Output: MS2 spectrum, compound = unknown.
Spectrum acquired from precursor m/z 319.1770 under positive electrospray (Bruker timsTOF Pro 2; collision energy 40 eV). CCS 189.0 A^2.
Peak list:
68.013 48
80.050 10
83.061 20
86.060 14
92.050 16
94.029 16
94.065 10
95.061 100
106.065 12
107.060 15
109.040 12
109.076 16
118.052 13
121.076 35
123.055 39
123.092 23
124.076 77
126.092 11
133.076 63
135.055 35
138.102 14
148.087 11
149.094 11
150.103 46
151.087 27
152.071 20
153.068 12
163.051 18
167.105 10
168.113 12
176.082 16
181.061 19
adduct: [M+H]+
neutral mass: 318.1692
precursor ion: C16H23N4O3+
fragments: 150.103 C8H12N3+; 135.055 C7H7N2O+; 133.076 C8H9N2+; 124.076 C7H10NO+; 123.055 C6H7N2O+; 121.076 C7H9N2+; 95.061 C5H7N2+; 68.013 C3H2NO+
formula: C16H22N4O3
rdbe: 8
groups: amide, pyrazole
smiles: CCC(C)c1cc(C(=O)NC2CCOC2c2cnn(C)c2)on1
name: 3-(butan-2-yl)-N-[(2R,3S)-2-(1-methyl-1H-pyrazol-4-yl)oxolan-3-yl]-1,2-oxazole-5-carboxamide
